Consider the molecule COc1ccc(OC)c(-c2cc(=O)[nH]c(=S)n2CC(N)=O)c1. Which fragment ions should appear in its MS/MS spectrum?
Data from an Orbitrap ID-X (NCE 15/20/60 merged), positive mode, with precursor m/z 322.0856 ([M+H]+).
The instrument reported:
MZ | I [%] | label
91.054 | 9 | C7H7+
95.049 | 3 | C6H7O+
121.065 | 40 | C8H9O+
123.081 | 15 | 
139.076 | 18 | C8H11O2+
151.076 | 59 | 
159.068 | 6 | 
188.071 | 3 | 
190.087 | 4 | 
203.058 | 3 | 
218.082 | 5 | 
231.023 | 6 | C11H7N2O2S+
245.039 | 3 | C12H9N2O2S+
246.046 | 12 | C12H10N2O2S+
277.064 | 19 | C13H13N2O3S+
305.059 | 100 | C14H13N2O4S+
